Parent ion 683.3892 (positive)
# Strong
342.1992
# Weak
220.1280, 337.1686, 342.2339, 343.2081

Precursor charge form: [2M+H]+. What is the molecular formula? C20H24FN3O. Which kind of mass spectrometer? Bruker timsTOF Pro 2. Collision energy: 20 eV. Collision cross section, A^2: 258.1.
